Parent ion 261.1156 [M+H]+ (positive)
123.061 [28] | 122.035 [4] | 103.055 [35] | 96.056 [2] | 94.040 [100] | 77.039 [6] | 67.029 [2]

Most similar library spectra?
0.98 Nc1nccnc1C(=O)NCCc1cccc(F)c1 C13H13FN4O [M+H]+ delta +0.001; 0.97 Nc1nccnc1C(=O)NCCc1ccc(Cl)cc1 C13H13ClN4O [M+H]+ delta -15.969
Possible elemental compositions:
C12H20O4S (+0.4 ppm), C13H13FN4O (+3.8 ppm), C16H12N4 (+8.2 ppm); 19 CHNOPSFCl formulas within 10 ppm
Best-fit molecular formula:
C13H13FN4O
What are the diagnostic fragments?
77.039 = phenyl
Groups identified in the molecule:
amide, benzene ring, aryl fluoride
Report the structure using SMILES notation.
Nc1nccnc1C(=O)NCCc1ccccc1F
MS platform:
Bruker timsTOF Pro 2
CE:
40 eV
